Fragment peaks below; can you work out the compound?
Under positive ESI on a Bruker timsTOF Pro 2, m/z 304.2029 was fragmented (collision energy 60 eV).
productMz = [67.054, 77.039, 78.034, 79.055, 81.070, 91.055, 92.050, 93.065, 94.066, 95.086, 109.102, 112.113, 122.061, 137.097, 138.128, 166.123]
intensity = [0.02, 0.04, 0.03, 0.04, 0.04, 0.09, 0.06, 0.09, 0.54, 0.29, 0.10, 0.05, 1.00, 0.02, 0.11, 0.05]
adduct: [M+H]+
formula: C17H25N3O2
smiles: Cc1c[nH]c(=O)c(CNC(=O)C2CNCC23CCCCC3)c1
